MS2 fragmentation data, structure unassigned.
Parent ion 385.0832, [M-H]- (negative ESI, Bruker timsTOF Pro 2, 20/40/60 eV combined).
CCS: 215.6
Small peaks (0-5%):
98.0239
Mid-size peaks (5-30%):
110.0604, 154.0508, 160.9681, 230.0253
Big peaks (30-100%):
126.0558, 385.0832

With [M-H]- as the ion type, we get M = 385.0832 + 1.0073 = 386.0905.
10 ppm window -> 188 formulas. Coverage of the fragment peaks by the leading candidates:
C14H16ClFN6O4 -0.2 ppm, 100%
C13H16FN6O5P +0.2 ppm, 100%
C10H21Cl2N8O2P +0.7 ppm, 100%
C11H19FN4O8S -0.7 ppm, 100%
C16H20Cl2N4O3 -2.0 ppm, 100%
Rather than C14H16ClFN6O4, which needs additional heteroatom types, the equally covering C16H20Cl2N4O3 is selected (-2.0 ppm, RDBE 8).
How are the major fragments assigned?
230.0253 C9H10Cl2N3-, loss of C7H9NO3
160.9681 C5H3Cl2N2-, loss of C11H16N2O3
154.0508 C7H8NO3-, loss of C9H11Cl2N3
126.0558 C6H8NO2-, loss of C10H11Cl2N3O
110.0604 C6H8NO-, loss of C10H11Cl2N3O2
Substructure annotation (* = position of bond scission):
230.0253 *N1CCN(c2ncc(Cl)cc2Cl)CC1
160.9681 *N(*)c1ncc(Cl)cc1Cl
154.0508 *C(=O)CN1CCCC1C(=O)O
126.0558 *CN1CCCC1C(=O)O
The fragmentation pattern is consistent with O=C(O)C1CCCN1CC(=O)N1CCN(c2ncc(Cl)cc2Cl)CC1, formula C16H20Cl2N4O3.
